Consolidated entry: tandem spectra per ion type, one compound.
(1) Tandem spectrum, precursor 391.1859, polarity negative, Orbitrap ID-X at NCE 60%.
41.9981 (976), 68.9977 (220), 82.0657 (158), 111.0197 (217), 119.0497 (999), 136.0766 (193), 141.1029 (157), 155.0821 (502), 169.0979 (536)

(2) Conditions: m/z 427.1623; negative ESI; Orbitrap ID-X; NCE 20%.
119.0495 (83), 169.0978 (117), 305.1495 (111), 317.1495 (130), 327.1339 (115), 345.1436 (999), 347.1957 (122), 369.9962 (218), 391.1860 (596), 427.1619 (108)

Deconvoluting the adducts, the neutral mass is 392.1932 from 391.1859 as [M-H]-, 392.1929 from 427.1623 as [M+Cl]-.
Write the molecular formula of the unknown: C20H28N2O6
Which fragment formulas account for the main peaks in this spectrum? from the [M+Cl]- precursor, 391.1860 C20H27N2O6-, 347.1957 C19H27N2O4-, 345.1436 C18H21N2O5-, 327.1339 C18H19N2O4-, 169.0978 C8H13N2O2-
What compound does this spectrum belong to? JPM-OEt
Structure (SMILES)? CCOC(=O)C1OC1C(=O)NC(CC(C)C)C(=O)NCCc1ccc(O)cc1
